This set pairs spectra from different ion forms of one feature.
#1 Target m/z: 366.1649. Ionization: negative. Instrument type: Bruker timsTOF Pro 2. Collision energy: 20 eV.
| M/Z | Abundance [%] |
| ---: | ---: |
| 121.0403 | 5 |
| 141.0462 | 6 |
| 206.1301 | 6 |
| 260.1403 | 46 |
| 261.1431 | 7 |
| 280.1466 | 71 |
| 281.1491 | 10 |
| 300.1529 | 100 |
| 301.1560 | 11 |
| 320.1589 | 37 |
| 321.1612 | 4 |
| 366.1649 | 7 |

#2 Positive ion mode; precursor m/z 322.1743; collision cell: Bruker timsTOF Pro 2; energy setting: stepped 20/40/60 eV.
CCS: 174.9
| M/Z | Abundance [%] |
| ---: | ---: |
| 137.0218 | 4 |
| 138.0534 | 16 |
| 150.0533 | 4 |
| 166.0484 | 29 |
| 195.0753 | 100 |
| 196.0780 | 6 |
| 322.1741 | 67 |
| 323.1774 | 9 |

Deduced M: 321.1667 from 366.1649 as [M+HCOO]-; 321.1670 from 322.1743 as [M+H]+.
formula: C14H22F3N3O2
fragments: from the [M+HCOO]- precursor, 320.1589 C14H21F3N3O2-; 300.1529 C14H20F2N3O2-; 280.1466 C14H19FN3O2-; 260.1403 C14H18N3O2-; 206.1301 C11H16N3O-
smiles: NC(=O)C1CN(CCC(=O)NC2CCCC2)CC1C(F)(F)F
name: (3S,4S)-1-[2-(cyclopentylcarbamoyl)ethyl]-4-(trifluoromethyl)pyrrolidine-3-carboxamide
